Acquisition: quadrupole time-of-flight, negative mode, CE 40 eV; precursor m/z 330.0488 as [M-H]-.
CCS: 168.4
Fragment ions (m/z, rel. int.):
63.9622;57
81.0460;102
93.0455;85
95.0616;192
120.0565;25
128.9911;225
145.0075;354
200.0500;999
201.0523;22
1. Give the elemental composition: C13H15ClFN3O2S
2. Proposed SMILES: Cn1nccc1S(=O)(=O)NC(C)(C)c1cccc(Cl)c1F
